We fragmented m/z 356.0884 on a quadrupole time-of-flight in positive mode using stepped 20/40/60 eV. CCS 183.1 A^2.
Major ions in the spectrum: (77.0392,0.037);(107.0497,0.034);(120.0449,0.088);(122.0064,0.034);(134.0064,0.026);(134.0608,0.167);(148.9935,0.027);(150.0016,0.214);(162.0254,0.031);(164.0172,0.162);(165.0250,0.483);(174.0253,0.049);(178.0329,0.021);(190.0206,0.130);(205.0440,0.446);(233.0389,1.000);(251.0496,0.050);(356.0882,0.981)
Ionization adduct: [M+H]+
Neutral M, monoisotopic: 355.0802
Give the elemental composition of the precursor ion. C15H16F2N3O3S+
Interpreted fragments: 134.0608 C5H9FNO2+; 120.0449 C7H6NO+; 107.0497 C7H7O+; 77.0392 C3H6FO+
Which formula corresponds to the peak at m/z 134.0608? C5H9FNO2+
Loss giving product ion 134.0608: C10H7FN2OS
Candidate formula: C15H15F2N3O3S
Q: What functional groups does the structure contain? amide; methoxy; aniline nitrogen; benzene ring; thiazole
Structure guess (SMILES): COc1ccc(Nc2nc(C(=O)N3CC(OC(F)F)C3)cs2)cc1
